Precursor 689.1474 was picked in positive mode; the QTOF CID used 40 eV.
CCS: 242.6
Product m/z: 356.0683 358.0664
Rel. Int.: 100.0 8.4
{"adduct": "[2M+Na]+", "formula": "C15H15N3O4S"}
